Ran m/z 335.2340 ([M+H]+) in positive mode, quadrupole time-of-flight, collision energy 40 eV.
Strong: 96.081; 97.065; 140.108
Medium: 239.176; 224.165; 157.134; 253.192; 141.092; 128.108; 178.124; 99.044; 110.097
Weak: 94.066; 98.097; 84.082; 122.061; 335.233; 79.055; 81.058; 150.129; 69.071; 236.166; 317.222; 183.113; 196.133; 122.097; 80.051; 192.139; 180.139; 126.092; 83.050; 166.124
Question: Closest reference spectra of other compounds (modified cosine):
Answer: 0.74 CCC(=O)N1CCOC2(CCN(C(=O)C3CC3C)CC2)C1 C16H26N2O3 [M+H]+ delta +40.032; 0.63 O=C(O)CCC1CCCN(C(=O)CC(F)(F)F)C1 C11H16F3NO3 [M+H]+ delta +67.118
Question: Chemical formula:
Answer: C19H30N2O3
Question: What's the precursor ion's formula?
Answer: C19H31N2O3+
Question: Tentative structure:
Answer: C1CC2(CCN1C(=O)CCC=C)CN(C(=O)C1CC1CC)CCO2
